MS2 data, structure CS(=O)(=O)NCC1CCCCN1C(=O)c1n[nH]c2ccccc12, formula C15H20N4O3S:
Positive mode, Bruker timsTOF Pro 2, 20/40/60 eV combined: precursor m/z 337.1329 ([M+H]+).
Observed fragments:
m/z 81.0696=2[C6H9+] 89.0387=4 90.0340=15[C6H4N+] 98.0967=13[C6H12N+] 117.0451=12[C7H5N2+] 145.0403=100[C8H5N2O+] 193.1013=68 195.0979=4 241.1453=7[C14H17N4+] 242.1301=19[C14H16N3O+] 319.1229=8[C15H19N4O2S+] 337.1335=31[C15H21N4O3S+]
